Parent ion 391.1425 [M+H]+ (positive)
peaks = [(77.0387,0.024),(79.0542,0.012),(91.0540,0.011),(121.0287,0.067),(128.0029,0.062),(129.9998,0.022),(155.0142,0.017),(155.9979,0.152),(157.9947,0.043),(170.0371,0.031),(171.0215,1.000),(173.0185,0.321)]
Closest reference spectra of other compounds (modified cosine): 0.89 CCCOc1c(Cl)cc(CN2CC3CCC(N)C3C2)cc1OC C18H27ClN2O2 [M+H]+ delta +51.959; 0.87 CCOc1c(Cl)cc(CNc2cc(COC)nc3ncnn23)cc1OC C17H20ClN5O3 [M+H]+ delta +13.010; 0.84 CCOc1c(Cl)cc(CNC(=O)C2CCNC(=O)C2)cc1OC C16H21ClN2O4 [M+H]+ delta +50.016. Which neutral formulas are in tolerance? C20H23ClN2O4 (+1.5 ppm), C9H21F6N6O2P (-4.0 ppm), C14H24ClN6O3P (+4.2 ppm), C16H33Cl2O2PS (+9.3 ppm); 141 CHNOPSFCl formulas within 10 ppm. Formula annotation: C20H23ClN2O4. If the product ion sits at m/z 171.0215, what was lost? C12H16N2O2. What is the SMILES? COc1cc(CNCC2CCOc3ccccc32)cc(Cl)c1OCC(N)=O. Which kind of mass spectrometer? Bruker timsTOF Pro 2. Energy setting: 60 eV. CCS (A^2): 190.2.
